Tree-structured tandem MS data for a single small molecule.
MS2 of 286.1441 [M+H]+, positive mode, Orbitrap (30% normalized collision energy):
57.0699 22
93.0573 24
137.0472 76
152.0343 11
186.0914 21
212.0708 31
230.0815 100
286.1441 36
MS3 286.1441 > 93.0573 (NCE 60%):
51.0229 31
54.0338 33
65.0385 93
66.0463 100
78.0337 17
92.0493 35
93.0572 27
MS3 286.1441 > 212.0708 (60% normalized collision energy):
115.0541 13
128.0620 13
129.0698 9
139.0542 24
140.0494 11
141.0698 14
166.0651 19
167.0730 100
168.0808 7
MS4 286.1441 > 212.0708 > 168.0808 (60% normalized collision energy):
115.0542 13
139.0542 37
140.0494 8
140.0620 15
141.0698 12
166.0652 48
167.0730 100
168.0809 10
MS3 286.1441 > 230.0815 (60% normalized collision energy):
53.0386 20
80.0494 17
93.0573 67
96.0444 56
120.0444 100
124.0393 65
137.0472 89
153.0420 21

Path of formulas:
C17H20NO3+ -(C11H13O3)-> C6H7N+
C17H20NO3+ -(C4H10O)-> C13H10NO2+ -(CO2)-> C12H10N+
C17H20NO3+ -(C4H8)-> C13H12NO3+
{"formula": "C17H19NO3", "smiles": "c1cc(Oc2ccccc2)c(NCCCC)cc1C(=O)O"}
